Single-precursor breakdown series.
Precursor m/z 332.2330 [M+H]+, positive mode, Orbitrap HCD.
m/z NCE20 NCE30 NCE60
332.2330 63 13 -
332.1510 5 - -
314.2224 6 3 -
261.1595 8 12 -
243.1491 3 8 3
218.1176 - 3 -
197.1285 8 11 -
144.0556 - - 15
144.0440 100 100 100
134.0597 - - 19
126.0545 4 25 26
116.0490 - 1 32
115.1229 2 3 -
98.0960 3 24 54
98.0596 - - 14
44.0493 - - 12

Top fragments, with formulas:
261.1595 C15H21N2O2+, 197.1285 C10H17N2O2+, 144.0440 C9H6NO+, 134.0597 C8H8NO+, 126.0545 C6H8NO2+, 116.0490 C8H6N+, 98.0960 C6H12N+, 98.0596 C5H8NO+
Molecular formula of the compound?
C19H29N3O2
Best-matching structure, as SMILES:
CC(C)c1ccc(NC(=O)CCC(=O)NCCN2CCCC2)cc1
